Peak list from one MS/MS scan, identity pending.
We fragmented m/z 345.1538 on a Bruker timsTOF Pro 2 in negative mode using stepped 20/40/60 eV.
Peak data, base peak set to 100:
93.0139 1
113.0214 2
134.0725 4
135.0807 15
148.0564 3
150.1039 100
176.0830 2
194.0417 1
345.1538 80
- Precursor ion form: [M-H]-
- What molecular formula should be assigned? C18H20F2N4O
- Structure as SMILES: CC(C)(C)c1ncc(NC(=O)N2CCc3c(F)ccc(F)c3C2)cn1
